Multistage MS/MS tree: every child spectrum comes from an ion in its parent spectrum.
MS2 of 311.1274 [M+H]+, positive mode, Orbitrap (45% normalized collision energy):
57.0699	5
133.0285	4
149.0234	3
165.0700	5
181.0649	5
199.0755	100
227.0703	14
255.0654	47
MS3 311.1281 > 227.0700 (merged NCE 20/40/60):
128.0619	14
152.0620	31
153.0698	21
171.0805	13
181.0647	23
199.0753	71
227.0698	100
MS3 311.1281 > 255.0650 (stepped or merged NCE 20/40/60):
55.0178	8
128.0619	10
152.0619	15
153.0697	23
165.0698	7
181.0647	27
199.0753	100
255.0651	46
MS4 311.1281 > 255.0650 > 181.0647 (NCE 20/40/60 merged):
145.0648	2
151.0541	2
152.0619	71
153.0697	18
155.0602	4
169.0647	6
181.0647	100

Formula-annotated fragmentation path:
C19H19O4+ -(C5H8O)-> C14H11O3+
C19H19O4+ -(C4H8)-> C15H11O4+
Formula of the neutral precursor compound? C19H18O4
2D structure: CCCCOc1ccc(-c2cc3ccc(O)cc3oc2=O)cc1
